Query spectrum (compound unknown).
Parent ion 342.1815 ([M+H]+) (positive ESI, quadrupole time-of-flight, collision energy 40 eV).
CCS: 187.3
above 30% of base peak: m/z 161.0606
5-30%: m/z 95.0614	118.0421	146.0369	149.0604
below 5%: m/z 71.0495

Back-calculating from [M+H]+, 342.1815 - 1.0073 yields a neutral mass of 341.1742 Da.
Considering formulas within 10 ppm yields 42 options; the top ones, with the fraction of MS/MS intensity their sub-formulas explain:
C19H23N3O3 +0.8 ppm, 100%
C12H23N9OS -1.2 ppm, 100%
C9H21F2N9O3 +2.0 ppm, 100%
Parsimony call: C19H23N3O3 (+0.8 ppm, RDBE 10) beats C12H23N9OS, which covers the fragments equally but needs more heteroatom kinds.
My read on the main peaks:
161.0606 C10H9O2+, loss of C9H15N3O
149.0604 C9H9O2+, loss of C10H15N3O
95.0614 C5H7N2+, loss of C14H17NO3
Substructures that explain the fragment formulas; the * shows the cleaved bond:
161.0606 *Cc1cc2cc(OC)ccc2o1
149.0604 *c1cc2cc(OC)ccc2o1
95.0614 *C(*)c1cnn(C)c1
Top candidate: (2R,3S)-N-[(5-methoxy-1-benzofuran-2-yl)methyl]-2-(1-methyl-1H-pyrazol-4-yl)oxan-3-amine, C19H23N3O3, SMILES COc1ccc2oc(CNC3CCCOC3c3cnn(C)c3)cc2c1
